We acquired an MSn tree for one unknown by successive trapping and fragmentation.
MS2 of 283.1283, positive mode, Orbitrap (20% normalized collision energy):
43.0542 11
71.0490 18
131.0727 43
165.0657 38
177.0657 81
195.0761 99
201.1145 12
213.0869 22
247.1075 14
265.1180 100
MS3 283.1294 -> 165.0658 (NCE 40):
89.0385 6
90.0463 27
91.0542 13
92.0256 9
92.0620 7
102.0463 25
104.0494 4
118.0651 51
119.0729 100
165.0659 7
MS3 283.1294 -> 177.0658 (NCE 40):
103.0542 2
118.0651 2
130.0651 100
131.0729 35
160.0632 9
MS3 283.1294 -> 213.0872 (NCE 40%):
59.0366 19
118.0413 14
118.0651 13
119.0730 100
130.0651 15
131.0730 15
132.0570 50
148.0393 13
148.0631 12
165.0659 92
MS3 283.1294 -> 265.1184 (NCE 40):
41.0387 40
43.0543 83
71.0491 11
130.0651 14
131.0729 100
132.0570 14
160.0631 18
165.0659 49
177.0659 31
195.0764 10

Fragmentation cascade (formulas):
C13H19N2O5+ -(C5H10O3)-> C8H9N2O2+
C13H19N2O5+ -(C4H10O3)-> C9H9N2O2+
C13H19N2O5+ -(C4H6O)-> C9H13N2O4+
C13H19N2O5+ -(H2O)-> C13H17N2O4+
Adduct	[M+H]+
Formula	C13H18N2O5
Class	Benzenoids > Benzene and substituted derivatives
Smiles	CC(C)C(=O)NC(CO)C(O)c1ccc([N+](=O)[O-])cc1
Name	Corynecin III
